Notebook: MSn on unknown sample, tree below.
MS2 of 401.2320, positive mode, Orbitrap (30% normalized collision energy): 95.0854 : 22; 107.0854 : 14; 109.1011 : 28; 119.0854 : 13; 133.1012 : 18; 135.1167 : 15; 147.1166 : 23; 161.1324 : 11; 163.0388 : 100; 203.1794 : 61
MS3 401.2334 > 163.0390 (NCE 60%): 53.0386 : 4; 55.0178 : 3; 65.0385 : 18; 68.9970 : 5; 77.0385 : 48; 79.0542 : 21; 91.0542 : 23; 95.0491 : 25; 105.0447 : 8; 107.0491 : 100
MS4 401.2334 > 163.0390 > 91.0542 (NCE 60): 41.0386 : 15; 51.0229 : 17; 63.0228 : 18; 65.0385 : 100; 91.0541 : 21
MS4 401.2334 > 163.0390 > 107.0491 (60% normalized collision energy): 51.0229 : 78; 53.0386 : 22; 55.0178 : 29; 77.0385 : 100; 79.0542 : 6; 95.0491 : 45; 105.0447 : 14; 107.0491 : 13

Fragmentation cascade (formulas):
C24H33O5+ -(C15H26O2)-> C9H7O3+ -(C2O3)-> C7H7+
C24H33O5+ -(C15H26O2)-> C9H7O3+ -(C2O2)-> C7H7O+
1. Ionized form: [M+H]+
2. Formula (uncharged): C24H32O5
3. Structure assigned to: 7-[(2,6-dihydroxy-2,5,5,8a-tetramethyl-3,4,4a,6,7,8-hexahydro-1H-naphthalen-1-yl)methoxy]chromen-2-one
4. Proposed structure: c12cc(OCC3C(C)(O)CCC4C(C)(C)C(O)CCC34C)ccc1ccc(=O)o2
